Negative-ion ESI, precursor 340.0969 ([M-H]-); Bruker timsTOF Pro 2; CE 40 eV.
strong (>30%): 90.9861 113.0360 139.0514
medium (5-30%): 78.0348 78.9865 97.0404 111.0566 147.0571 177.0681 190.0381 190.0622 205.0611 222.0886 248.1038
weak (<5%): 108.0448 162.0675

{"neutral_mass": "341.1045", "candidate_formulas": "C12H21FNO7P (+0.6 ppm), C14H19N3O5S (-1.1 ppm), C8H18F3N3O8 (-1.2 ppm), C13H22F2NO3PS (+4.6 ppm), C17H15N3O5 (+8.8 ppm); 76 CHNOPSFCl formulas within 10 ppm", "formula": "C14H19N3O5S", "fragments": "248.1038 C12H14N3O3-, 190.0622 C9H8N3O2-, 139.0514 C6H7N2O2-, 113.0360 C4H5N2O2-, 90.9861 C2H3O2S-", "name": "N-[1-(1,1-dioxo-1lambda6-thiomorpholin-4-yl)-1-oxopropan-2-yl]-2-methoxypyridine-3-carboxamide", "smiles": "COc1ncccc1C(=O)NC(C)C(=O)N1CCS(=O)(=O)CC1"}
